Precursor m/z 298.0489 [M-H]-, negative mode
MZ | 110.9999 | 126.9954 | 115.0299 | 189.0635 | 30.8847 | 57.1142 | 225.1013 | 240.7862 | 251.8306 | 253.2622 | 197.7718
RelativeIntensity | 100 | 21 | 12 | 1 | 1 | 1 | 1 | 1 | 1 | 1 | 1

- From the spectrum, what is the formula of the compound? C13H14ClNO5
- Assigned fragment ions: 126.9954 C6H4ClO-; 110.9999 C6H4Cl-
- Precursor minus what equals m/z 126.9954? C7H9NO4
- Which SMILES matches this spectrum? COc1ccc(Cl)cc1C(=O)N1CCOC(C(=O)O)C1
- MS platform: Bruker timsTOF Pro 2
- Which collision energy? 60 eV
- Collision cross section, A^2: 164.3
